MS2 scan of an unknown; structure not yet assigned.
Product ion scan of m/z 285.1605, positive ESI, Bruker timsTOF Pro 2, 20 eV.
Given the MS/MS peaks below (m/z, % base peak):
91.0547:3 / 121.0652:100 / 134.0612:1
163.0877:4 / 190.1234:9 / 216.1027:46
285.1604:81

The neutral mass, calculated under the [M+H]+ assumption, is 285.1605 - 1.0073 = 284.1532 Da.
Candidates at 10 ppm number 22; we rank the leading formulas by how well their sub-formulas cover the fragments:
C17H20N2O2 +2.6 ppm, 97%
C7H18F2N8O2 +4.0 ppm, 96%
C14H21FN2O3 -1.4 ppm, 69%
Looks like C17H20N2O2 is the answer: fragments fit, +2.6 ppm, RDBE 9.
Fragment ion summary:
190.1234 C12H16NO+, loss of C5H5NO
163.0877 C9H11N2O+, loss of C8H10O
121.0652 C8H9O+, loss of C9H12N2O
Bond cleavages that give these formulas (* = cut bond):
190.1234 *C1CCN(Cc2cccc(OC)c2)C1
163.0877 *N1CCC(Oc2ccncc2)C1
121.0652 *Cc1cccc(OC)c1
Our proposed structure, COc1cccc(CN2CCC(Oc3ccncc3)C2)c1, matches the formula C17H20N2O2.
